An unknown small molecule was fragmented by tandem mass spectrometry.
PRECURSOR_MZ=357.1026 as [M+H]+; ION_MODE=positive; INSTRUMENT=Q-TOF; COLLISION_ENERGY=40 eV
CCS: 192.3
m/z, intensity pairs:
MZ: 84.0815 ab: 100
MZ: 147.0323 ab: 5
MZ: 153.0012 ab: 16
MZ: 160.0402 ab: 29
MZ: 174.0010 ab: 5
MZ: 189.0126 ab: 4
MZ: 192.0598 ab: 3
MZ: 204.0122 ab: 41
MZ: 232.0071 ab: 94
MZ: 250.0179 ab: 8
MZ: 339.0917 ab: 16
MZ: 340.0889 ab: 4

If [M+H]+ is correct, the neutral compound is 357.1026 - 1.0073 = 356.0953 Da.
Accurate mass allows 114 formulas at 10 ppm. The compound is C17H16N4O3S (+2.8 ppm, 12 rings plus double bonds).
Main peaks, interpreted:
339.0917 C17H15N4O2S+, loss of water (H2O)
204.0122 C10H6NO2S+, loss of C7H11N3O
174.0010 C9H4NOS+, loss of C8H13N3O2
84.0815 C5H10N+, loss of C12H7N3O3S
Cleaved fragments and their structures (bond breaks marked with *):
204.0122 *c1csc(-c2ccc3c(c2)OCO3)n1
84.0815 *C1(N)CCCC1
With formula C17H16N4O3S, the structure that explains the spectrum is NC1(c2noc(-c3csc(-c4ccc5c(c4)OCO5)n3)n2)CCCC1.
